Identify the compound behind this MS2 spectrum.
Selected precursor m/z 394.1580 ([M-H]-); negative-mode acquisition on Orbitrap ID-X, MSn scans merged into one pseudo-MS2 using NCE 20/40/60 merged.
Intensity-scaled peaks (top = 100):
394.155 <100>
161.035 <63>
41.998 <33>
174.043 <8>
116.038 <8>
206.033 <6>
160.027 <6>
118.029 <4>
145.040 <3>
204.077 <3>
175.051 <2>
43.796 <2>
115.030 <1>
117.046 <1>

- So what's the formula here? C22H22FN3O3
- Which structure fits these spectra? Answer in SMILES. O=C(c1ccc(F)cc1)C1CCN(CCn2c(=O)[nH]c3ccccc3c2=O)CC1
- Identity: Ketanserin
